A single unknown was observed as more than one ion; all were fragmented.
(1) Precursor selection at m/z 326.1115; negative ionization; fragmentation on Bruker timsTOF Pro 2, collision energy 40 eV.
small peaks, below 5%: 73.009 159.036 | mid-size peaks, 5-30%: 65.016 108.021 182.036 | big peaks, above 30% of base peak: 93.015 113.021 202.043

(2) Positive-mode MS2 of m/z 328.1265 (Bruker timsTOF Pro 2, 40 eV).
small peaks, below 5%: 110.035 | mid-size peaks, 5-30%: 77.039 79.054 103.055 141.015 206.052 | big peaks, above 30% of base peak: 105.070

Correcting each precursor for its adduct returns 327.1188 from 326.1115 as [M-H]-; 327.1192 from 328.1265 as [M+H]+.
1. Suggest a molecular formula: C18H15F2N3O
2. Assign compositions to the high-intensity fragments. from the [M-H]- precursor, 202.043 C10H5FN3O-; 182.036 C10H4N3O-; 113.021 C6H3F2-; 108.021 C4H2N3O-
3. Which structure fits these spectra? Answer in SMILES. O=C(Nc1ccnn1CCc1ccccc1)c1ccc(F)cc1F
